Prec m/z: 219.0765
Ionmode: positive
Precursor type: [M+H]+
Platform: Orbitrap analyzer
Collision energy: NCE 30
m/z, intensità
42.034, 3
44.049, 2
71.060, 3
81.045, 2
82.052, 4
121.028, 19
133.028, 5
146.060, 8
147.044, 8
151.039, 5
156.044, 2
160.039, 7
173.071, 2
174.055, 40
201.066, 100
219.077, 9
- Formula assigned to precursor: C11H11N2O3+
- Give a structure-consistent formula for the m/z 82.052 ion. C4H6N2+
- What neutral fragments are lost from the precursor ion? H2O (water) to 201.066
- Determine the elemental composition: C11H10N2O3
- From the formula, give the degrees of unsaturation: 8
- Which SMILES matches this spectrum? Cn1cc(Oc2ccccc2C(=O)O)cn1
